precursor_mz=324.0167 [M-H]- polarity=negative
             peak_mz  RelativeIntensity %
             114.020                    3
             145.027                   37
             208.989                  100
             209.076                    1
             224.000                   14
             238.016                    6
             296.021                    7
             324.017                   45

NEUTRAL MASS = 325.0232
FORMULA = C11H10F3NO5S
SMILES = O=C(O)C1(O)CN(S(=O)(=O)c2ccccc2C(F)(F)F)C1
INSTRUMENT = Bruker timsTOF Pro 2
COLLISION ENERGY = 20 eV
CCS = 158.4
